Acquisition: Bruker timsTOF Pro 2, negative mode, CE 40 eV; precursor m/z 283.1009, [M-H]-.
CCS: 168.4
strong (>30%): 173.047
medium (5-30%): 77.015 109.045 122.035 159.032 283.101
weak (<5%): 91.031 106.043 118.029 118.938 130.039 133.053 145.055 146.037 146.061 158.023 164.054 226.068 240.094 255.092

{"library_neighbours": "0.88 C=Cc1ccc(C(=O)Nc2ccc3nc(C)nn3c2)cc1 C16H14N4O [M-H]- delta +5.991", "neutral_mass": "284.1073", "formula": "C15H13FN4O", "fragments": "173.047 C8H5N4O-; 159.032 C7H3N4O-; 158.023 C7H2N4O-; 109.045 C7H6F-", "groups": "amide, benzene ring, pyridine, aryl fluoride", "smiles": "Cc1nc2ccc(NC(=O)c3ccc(F)c(C)c3)cn2n1"}
